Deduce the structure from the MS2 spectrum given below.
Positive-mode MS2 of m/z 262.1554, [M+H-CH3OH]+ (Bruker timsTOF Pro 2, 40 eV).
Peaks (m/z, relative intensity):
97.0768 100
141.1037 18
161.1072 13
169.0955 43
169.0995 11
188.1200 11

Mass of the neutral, [M+H-CH3OH]+ basis: 262.1554 + 31.0189 = 293.1743 Da
Entry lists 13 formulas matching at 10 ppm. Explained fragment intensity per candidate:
C15H23N3O3 +1.4 ppm, 100%
C12H24FN3O4 -2.5 ppm, 94%
C9H24N7O2P +4.9 ppm, 94%
C8H20FN9O2 +6.6 ppm, 94%
Taking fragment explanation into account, C15H23N3O3 ranks highest (+1.4 ppm; RDBE 6).
Top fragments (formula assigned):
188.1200 C11H14N3+, loss of C3H6O2 (methyl acetate or propionic acid)
169.0955 C8H13N2O2+, loss of C6H7N
161.1072 C10H13N2+, loss of C4H7NO2
141.1037 C7H13N2O+, loss of C7H7NO
97.0768 C5H9N2+, loss of C9H11NO2
Structural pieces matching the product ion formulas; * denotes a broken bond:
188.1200 *N1CCN(CCc2ccncc2)CC1
141.1037 *CCN1CCN(C(*)=O)CC1
97.0768 *CN1CCN(*)CC1
Conclusion: 2,2-dimethoxy-1-{4-[2-(pyridin-4-yl)ethyl]piperazin-1-yl}ethan-1-one, C15H23N3O3, COC(OC)C(=O)N1CCN(CCc2ccncc2)CC1.
